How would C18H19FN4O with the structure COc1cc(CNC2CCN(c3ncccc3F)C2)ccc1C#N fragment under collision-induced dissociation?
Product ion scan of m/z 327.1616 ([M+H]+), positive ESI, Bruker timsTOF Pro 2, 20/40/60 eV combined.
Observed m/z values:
+++ >30%: 96.0246 [C5H3FN+], 137.0515 [C7H6FN2+], 165.0828 [C9H10FN2+], 327.1618 [C18H20FN4O+] | ++ 5-30%: 89.0386 [C7H5+], 96.0809, 98.0400 [C5H5FN+], 123.0356 [C6H4FN2+], 125.0513 [C6H6FN2+], 146.0604 [C9H8NO+], 149.0522 [C8H6FN2+], 150.0591 [C8H7FN2+], 153.0710, 163.0669 [C9H8FN2+], 164.0730 [C9H9FN2+], 299.1298 [C16H16FN4O+] | + <5%: 148.0564 [C9H7FN+]
CCS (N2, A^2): 167.8
